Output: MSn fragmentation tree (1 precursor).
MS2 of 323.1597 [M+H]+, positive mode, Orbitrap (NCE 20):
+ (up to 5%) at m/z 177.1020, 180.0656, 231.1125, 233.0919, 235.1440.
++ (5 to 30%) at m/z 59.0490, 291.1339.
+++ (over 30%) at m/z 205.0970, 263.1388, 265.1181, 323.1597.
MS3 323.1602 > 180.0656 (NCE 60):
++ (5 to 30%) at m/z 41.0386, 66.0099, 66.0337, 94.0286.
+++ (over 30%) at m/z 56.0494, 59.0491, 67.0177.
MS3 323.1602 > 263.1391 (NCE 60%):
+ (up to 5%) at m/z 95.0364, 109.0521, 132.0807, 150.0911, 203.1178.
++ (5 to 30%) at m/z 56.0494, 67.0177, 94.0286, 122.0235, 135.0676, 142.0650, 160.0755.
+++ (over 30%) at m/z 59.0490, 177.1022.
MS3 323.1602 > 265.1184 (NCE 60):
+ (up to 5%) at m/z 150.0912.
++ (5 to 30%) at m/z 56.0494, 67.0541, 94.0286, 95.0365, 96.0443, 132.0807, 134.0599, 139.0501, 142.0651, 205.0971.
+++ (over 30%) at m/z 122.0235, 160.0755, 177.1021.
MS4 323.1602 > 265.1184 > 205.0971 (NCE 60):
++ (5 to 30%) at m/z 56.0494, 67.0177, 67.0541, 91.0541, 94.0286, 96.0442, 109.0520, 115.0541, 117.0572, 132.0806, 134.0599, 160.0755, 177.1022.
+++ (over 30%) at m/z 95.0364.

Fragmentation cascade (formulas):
C16H23N2O5+ -(C7H13NO2)-> C9H10NO3+
C16H23N2O5+ -(C2H4O2)-> C14H19N2O3+
C16H23N2O5+ -(C3H6O)-> C13H17N2O4+ -(C2H4O2)-> C11H13N2O2+
{"formula": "C16H22N2O5", "smiles": "COCCOc1cc(C(=O)NC2(C(=O)OC)CCCC2)ccn1"}
